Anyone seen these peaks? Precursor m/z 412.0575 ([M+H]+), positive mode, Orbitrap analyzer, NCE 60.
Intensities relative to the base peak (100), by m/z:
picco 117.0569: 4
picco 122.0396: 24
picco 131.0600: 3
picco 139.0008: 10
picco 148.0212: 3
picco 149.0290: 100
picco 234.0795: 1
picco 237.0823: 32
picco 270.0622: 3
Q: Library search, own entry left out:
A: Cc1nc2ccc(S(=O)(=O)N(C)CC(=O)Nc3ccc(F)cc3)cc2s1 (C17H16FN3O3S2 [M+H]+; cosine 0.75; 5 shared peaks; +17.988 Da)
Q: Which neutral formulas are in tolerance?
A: C9H14ClF4N7O3S (-0.3 ppm), C15H15ClN5O5P (+0.7 ppm), C12H20Cl2FNO9 (+0.8 ppm), C20H14NO7P (-1.4 ppm), C20H14FN3O2S2 (-2.2 ppm); 121 CHNOPSFCl formulas within 5 ppm
Q: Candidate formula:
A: C20H14FN3O2S2
Q: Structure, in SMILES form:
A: O=S(=O)(Nc1ccccc1-c1csc(-c2ccccc2F)n1)c1cccnc1
